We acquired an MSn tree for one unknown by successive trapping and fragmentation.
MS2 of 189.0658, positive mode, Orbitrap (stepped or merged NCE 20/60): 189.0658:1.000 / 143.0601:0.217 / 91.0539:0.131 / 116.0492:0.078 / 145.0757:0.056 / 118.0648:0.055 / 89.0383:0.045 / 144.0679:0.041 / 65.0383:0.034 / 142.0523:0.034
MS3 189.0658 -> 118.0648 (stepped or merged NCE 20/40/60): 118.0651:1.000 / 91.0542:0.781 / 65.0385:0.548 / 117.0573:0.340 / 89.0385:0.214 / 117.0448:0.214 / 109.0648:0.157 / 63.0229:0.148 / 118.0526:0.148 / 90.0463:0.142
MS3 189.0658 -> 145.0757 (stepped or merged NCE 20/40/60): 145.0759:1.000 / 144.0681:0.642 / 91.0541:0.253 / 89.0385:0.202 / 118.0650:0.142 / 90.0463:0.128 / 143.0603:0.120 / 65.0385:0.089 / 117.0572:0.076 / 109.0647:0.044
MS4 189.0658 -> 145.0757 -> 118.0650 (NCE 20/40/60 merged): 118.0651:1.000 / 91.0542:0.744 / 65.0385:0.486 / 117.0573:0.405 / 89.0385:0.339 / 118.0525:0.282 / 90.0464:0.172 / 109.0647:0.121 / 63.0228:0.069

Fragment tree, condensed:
C10H9N2O2+ -(CO2)-> C9H9N2+ -(CHN)-> C8H8N+
{"adduct": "[M+H]+", "formula": "C10H8N2O2", "smiles": "c1cnc2cc(C)c(C(=O)O)cc2n1"}
